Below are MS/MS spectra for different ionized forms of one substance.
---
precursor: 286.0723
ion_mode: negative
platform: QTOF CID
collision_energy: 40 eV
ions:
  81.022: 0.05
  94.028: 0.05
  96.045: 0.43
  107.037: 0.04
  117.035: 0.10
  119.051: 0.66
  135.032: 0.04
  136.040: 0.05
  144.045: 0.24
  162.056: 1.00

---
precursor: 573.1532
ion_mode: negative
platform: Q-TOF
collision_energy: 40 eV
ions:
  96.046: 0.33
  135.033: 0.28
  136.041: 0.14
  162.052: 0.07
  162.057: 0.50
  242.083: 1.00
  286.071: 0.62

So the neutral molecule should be 287.0796 from 286.0723 as [M-H]-, 287.0802 from 573.1532 as [2M-H]-.
Formula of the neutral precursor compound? C15H13NO5. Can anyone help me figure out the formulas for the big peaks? from the [2M-H]- precursor, 242.083 C14H12NO3-, 162.057 C9H8NO2-, 136.041 C7H6NO2-, 135.033 C7H5NO2-, 96.046 C5H6NO-. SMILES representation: O=C(O)c1ccc(CNC(=O)C2Cc3ccccc3O2)o1.
